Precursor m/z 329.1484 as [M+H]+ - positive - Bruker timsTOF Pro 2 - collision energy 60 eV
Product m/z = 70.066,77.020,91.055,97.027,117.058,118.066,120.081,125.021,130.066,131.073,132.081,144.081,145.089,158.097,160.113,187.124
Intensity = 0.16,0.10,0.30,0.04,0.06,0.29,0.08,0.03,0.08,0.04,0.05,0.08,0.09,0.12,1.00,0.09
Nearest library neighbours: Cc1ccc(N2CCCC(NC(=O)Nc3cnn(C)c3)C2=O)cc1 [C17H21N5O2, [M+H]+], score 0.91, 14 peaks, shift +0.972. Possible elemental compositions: C16H19F3N2O2 (+3.8 ppm), C15H30Cl2OS (+5.1 ppm), C11H26ClN4O3P (-6.0 ppm), C14H27F2O2PS (-8.0 ppm); 49 CHNOPSFCl formulas within 10 ppm. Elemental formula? C16H19F3N2O2. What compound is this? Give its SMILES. Cc1ccc(N2CCCC(NC(=O)CCC(F)(F)F)C2=O)cc1.
